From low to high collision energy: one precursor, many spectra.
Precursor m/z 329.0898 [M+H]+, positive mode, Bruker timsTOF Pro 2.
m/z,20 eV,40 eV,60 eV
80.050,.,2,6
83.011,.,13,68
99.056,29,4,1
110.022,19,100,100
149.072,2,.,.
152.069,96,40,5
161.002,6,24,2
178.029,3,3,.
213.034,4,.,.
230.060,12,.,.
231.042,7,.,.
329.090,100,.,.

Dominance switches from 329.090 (C10H16F3N4O3S+) to 110.022 (C3H3F3N+) across the collision energy range.
FRAGMENTS	230.060 C8H12N3O3S+; 161.002 C4H5N2O3S+; 152.069 C6H9F3N+; 110.022 C3H3F3N+; 99.056 C4H7N2O+; 83.011 C2H2F3+
FORMULA	C10H15F3N4O3S
SMILES	Cc1onc(N)c1S(=O)(=O)NC1CC(NCC(F)(F)F)C1
NAME	3-amino-5-methyl-N-{3-[(2,2,2-trifluoroethyl)amino]cyclobutyl}-1,2-oxazole-4-sulfonamide
